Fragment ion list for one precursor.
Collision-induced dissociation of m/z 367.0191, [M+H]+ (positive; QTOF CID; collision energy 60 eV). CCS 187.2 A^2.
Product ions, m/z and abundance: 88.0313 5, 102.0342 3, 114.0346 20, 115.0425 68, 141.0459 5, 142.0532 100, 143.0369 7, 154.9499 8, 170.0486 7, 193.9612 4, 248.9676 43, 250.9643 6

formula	C17H11BrN4O
smiles	n1c(C(=O)Nc2ccc(C#N)cc2)ccn1-c1cccc(Br)c1
